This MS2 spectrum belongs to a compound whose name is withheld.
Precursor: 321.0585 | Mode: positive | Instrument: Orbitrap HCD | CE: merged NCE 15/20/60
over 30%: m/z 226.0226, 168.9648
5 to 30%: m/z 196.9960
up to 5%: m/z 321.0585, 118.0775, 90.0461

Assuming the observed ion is [M+H]+, M is 321.0585 - 1.0073 = 320.0512 Da.
Allowing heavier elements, C15H17BrN2O fits at -3.8 ppm (RDBE 8).
Annotated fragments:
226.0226 C10H13BrN+, loss of C5H5NO
196.9960 C9H10Br+, loss of C6H8N2O
168.9648 C7H6Br+, loss of C8H12N2O
90.0461 C7H6+, loss of C8H12BrN2O
Which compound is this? N-(4-bromobenzyl)-2-(pyridin-2-yloxy)propan-1-amine, C15H17BrN2O, SMILES c1(OC(C)CNCc2ccc(Br)cc2)ccccn1.
